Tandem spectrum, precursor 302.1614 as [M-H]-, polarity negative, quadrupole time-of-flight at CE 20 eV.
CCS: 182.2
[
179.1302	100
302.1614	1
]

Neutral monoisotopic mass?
303.1695
Based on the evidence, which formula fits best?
C15H21N5O2
Major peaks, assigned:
179.1302 C9H15N4-
Canonical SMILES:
CCN1CCN(C(=O)NCc2ccoc2)CC1c1ncc[nH]1
